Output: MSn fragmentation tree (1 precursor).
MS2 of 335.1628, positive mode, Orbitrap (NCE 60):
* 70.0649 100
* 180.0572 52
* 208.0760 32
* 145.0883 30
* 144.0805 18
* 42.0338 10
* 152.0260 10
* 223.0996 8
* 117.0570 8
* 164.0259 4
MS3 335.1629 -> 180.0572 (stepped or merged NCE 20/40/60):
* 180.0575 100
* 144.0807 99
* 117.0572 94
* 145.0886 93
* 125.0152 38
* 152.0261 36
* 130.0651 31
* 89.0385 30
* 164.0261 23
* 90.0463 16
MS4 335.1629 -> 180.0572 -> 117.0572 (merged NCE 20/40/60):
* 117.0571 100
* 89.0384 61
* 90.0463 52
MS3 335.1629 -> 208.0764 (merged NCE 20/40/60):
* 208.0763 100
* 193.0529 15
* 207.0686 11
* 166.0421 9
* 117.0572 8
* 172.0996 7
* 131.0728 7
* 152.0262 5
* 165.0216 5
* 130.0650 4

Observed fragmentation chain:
C17H24ClN4O+ -(C7H13N3O)-> C10H11ClN+ -(C2H4Cl)-> C8H7N+
Adduct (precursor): [M+H]+. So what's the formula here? C17H23ClN4O. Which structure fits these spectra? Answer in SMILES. Cc1ccc(Cl)cc1N1CCN(Cc2nc(C(C)C)no2)CC1.
